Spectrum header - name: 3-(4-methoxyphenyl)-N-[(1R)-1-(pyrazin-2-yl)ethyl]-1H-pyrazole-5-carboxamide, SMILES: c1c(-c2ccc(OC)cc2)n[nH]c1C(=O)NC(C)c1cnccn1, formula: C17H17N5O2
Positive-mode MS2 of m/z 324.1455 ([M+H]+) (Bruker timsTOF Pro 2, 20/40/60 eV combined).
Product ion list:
{"peak_list": [[79.030, 2, "C4H3N2+"], [91.055, 6, "C7H7+"], [103.042, 2], [107.061, 30, "C6H7N2+"], [116.050, 2], [146.061, 50], [173.072, 4, "C10H9N2O+"], [200.082, 3, "C11H10N3O+"], [201.067, 100, "C11H9N2O2+"], [218.093, 12, "C11H12N3O2+"], [219.083, 3], [306.136, 5, "C17H16N5O+"], [307.123, 3, "C17H15N4O2+"], [324.146, 19, "C17H18N5O2+"]]}
